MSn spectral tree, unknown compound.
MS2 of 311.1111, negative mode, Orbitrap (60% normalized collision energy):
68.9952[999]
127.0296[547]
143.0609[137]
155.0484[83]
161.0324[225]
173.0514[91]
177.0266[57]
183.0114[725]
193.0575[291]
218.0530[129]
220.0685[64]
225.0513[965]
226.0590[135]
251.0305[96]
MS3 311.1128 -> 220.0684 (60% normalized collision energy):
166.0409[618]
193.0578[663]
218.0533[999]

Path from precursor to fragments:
C14H14F3N4O- -(C3H6FNO)-> C11H8F2N3-
Adduct: [M-H]-
Formula: C14H15F3N4O
Smiles: CCNC(=O)CN(C)c1nc(C(F)(F)F)nc2ccccc12
